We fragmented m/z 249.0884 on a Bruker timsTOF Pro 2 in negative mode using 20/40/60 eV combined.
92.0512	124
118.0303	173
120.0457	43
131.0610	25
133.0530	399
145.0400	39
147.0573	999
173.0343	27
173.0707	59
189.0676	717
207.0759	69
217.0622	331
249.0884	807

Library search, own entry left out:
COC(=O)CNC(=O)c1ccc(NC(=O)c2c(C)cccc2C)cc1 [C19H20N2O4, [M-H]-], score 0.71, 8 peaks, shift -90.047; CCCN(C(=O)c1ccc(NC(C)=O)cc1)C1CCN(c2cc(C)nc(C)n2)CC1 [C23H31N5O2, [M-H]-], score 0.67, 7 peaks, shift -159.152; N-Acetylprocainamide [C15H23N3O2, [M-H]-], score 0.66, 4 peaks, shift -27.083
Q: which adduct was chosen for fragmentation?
[M-H]-
Which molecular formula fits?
C12H14N2O4
Which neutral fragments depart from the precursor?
CH4O (methanol) to 217.0622, C2H2O (ketene) to 207.0759
Compound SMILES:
O=C(C)Nc1ccc(C(=O)NCC(=O)OC)cc1
